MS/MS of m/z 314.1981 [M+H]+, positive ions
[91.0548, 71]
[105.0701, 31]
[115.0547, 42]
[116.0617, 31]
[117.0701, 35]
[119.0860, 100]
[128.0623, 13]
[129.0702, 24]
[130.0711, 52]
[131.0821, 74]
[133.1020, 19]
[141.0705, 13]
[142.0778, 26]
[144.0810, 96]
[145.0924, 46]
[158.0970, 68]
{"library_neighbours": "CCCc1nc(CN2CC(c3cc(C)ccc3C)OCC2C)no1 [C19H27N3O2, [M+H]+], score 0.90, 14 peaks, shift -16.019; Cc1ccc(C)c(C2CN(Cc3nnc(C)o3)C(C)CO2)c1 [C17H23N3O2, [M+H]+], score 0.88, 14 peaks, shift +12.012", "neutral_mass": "313.1903", "formula": "C17H23N5O", "diagnostic_ions": "91.0548 = benzyl/tropylium", "smiles": "Cc1ccc(C2CN(Cc3nnnn3C3CC3)CCO2)c(C)c1", "instrument": "Bruker timsTOF Pro 2", "collision_energy": "60 eV", "ccs": "180.2"}
